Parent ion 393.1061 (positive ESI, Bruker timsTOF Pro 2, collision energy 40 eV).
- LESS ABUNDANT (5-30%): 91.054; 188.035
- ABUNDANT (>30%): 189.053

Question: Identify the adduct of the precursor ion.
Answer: [M+H]+
Question: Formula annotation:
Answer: C19H15F3N2O4
Question: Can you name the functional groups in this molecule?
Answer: amide; imide; benzene ring; trifluoromethyl
Question: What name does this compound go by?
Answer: 2-methyl-1,3-dioxo-N-{[3-(2,2,2-trifluoroethoxy)phenyl]methyl}-2,3-dihydro-1H-isoindole-5-carboxamide
Question: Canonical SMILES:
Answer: CN1C(=O)c2ccc(C(=O)NCc3cccc(OCC(F)(F)F)c3)cc2C1=O
